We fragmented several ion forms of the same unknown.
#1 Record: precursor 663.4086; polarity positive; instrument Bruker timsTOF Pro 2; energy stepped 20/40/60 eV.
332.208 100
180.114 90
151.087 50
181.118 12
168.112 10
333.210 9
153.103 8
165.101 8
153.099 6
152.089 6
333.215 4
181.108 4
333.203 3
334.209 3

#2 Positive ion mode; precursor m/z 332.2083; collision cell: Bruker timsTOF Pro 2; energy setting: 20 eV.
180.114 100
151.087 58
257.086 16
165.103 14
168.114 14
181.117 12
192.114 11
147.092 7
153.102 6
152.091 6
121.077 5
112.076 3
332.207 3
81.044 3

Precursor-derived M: 331.2007 from 663.4086 as [2M+H]+, 331.2010 from 332.2083 as [M+H]+.
- Formula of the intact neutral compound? C17H25N5O2
- MS2 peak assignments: from the [2M+H]+ precursor, 332.208 C17H26N5O2+; 180.114 C9H14N3O+; 168.112 C8H14N3O+; 153.103 C8H13N2O+; 151.087 C8H11N2O+
- What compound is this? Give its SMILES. CCn1nc(C)c(C(=O)NCC2CCCOC2c2cn[nH]c2)c1C
